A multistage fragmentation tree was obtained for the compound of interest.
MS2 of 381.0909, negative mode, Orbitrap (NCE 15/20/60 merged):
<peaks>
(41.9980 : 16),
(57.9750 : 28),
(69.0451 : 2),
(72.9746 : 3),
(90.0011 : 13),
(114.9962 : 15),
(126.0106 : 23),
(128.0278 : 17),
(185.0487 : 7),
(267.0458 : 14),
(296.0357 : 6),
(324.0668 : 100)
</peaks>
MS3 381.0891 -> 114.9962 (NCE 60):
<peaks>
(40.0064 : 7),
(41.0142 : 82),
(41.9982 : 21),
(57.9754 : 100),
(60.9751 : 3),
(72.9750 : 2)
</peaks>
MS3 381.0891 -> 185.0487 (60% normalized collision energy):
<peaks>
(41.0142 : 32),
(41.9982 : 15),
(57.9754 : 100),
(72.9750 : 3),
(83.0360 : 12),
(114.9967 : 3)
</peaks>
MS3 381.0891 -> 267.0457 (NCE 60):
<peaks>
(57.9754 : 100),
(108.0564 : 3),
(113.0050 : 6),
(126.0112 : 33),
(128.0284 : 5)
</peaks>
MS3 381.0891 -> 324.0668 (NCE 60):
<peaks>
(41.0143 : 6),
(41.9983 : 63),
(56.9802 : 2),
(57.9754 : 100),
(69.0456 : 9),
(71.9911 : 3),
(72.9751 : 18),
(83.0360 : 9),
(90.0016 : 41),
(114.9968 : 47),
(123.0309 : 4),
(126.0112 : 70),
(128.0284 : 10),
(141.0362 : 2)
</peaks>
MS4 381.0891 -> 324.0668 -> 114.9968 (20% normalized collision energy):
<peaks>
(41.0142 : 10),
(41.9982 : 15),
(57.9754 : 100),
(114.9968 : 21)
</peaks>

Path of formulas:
C15H18ClN6O2S- -(C2H3NO)-> C13H15ClN5OS- -(C10H12ClN3)-> C3H3N2OS-
Question: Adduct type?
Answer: [M-H]-
Question: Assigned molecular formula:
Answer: C15H19ClN6O2S
Question: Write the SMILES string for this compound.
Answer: CCn1c(CNc2cccc(Cl)c2)nnc1SCC(=O)NC(=O)NC
